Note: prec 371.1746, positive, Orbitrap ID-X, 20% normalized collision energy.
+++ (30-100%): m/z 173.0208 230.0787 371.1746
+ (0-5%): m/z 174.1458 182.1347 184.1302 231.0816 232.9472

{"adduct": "[M+H-H2O]+", "neutral_mass": "388.1781", "formula": "C17H24BF3N2O4", "precursor_ion": "C17H23BF3N2O3+", "fragments": "230.0787 C11H11F3NO+, 182.1347 C9H17BNO2+, 173.0208 C8H4F3O+", "rdbe": "6", "smiles": "CC(C)CC(NC(=O)C(C)(C)NC(=O)c1ccccc1C(F)(F)F)B(O)O"}
